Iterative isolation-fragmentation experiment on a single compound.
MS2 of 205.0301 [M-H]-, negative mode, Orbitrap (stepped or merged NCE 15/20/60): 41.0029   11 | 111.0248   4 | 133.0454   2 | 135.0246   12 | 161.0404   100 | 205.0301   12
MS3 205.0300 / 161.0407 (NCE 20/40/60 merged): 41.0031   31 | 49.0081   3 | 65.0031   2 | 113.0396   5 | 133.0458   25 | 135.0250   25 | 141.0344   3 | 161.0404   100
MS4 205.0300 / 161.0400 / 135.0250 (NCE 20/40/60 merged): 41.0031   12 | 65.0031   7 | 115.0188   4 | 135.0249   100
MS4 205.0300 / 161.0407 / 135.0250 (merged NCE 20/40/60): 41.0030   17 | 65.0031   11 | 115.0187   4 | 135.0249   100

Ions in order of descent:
C11H6FO3-, minus CO2 gives C10H6FO-, minus C2H2 gives C8H4FO-
C11H6FO3-, minus CO2 gives C10H6FO-, minus C2H2 gives C8H4FO-
1. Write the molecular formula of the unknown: C11H7FO3
2. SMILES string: O=C(O)c1cc(F)ccc1-c1ccoc1
